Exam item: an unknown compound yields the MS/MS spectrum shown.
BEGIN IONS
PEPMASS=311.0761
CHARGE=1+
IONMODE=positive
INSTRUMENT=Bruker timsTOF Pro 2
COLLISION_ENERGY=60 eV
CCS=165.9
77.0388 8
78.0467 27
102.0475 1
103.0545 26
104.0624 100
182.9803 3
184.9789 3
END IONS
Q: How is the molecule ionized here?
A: [M+H]+
Q: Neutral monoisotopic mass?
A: 310.0681
Q: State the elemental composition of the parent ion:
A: C14H20BrN2O+
Q: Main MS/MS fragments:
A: 104.0624 C8H8+, 103.0545 C8H7+, 78.0467 C6H6+, 77.0388 C6H5+
Q: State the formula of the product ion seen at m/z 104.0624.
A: C8H8+
Q: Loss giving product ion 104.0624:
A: C6H12BrN2O
Q: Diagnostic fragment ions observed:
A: 77.0388 = phenyl
Q: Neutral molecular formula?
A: C14H19BrN2O
Q: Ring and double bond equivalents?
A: 6
Q: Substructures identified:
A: urea; benzene ring; aryl bromide
Q: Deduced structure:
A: CC(NC(=O)NC1CCCC1)c1ccc(Br)cc1
Q: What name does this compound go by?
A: 1-[1-(4-bromophenyl)ethyl]-3-cyclopentylurea
